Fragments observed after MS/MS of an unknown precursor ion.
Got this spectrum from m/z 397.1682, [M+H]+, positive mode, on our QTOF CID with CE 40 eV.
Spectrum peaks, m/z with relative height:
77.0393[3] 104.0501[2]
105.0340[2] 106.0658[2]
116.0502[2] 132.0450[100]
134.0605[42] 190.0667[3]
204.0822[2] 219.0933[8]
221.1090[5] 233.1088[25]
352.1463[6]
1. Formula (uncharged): C21H21FN4O3
2. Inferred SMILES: NC(=O)c1ccccc1NCC(=O)N1CCC(c2noc3cc(F)ccc23)CC1
